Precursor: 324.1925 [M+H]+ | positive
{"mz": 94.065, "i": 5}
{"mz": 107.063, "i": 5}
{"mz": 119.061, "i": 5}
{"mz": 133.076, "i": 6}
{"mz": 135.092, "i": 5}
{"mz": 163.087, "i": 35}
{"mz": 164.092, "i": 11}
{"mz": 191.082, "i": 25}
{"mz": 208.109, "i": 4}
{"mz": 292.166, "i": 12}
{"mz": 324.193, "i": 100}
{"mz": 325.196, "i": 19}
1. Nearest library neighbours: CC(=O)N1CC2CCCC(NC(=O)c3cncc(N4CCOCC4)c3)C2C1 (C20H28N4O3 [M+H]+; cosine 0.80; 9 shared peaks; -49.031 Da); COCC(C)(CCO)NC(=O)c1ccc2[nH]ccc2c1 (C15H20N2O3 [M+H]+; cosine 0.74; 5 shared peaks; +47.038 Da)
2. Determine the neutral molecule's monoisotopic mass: 323.1845
3. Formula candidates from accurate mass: C13H26FN3O5 (-1.3 ppm), C16H25N3O4 (+2.2 ppm), C16H25F4NO (-6.2 ppm), C9H22FN9O3 (+7.0 ppm); 23 CHNOPSFCl formulas within 10 ppm
4. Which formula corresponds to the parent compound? C16H25N3O4
5. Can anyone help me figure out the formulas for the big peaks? 292.166 C15H22N3O3+; 191.082 C10H11N2O2+; 163.087 C9H11N2O+; 135.092 C8H11N2+; 133.076 C8H9N2+
6. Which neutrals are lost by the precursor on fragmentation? CH4O (methanol) to 292.166
7. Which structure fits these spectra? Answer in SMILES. COCCC(COC)NC(=O)c1cncc(N2CCOCC2)c1
8. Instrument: Bruker timsTOF Pro 2
9. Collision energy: stepped 20/40/60 eV
10. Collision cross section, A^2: 183.2
